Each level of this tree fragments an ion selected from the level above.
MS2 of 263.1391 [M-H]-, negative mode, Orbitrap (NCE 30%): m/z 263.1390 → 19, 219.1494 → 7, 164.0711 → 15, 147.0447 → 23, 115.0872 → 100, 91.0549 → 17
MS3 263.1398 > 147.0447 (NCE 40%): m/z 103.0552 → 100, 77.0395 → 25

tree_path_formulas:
C14H19N2O3- -(C5H12N2O)-> C9H7O2-
{"formula": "C14H20N2O3", "name": "H-val-phe-oh", "smiles": "CC(C)C(N)C(=O)NC(Cc1ccccc1)C(=O)O"}
